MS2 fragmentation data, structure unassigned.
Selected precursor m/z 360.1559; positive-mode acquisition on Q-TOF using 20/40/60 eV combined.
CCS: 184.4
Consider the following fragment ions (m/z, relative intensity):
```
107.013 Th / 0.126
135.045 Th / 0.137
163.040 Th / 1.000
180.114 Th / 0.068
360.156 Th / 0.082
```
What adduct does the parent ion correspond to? [M+H]+. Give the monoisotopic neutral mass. 359.1481. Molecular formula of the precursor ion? C18H22N3O5+. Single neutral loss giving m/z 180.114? C9H8O4. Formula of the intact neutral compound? C18H21N3O5. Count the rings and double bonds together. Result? 10. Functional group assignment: amide, alcohol, benzene ring, piperidine. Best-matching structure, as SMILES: Cc1noc(CC2(O)CCCN(C(=O)c3ccc4c(c3)OCCO4)C2)n1. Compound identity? 1-(2,3-dihydro-1,4-benzodioxine-6-carbonyl)-3-[(3-methyl-1,2,4-oxadiazol-5-yl)methyl]piperidin-3-ol.
